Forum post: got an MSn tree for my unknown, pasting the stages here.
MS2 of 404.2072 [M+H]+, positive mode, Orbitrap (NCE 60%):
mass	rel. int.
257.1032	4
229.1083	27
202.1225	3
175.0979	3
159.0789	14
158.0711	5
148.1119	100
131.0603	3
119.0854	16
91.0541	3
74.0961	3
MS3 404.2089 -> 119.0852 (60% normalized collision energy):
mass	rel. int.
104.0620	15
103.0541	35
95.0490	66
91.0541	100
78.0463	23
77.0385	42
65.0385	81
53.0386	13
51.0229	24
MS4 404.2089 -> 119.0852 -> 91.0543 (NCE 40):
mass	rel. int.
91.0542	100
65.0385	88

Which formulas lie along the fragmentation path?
C23H26N5O2+ -(C14H15N5O2)-> C9H11+ -(C2H4)-> C7H7+
- Formula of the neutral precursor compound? C23H25N5O2
- Molecular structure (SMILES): Cc1cc(C)c(N2CC(C(=O)NCc3ccnc(-n4ccnc4)c3)CC2=O)c(C)c1
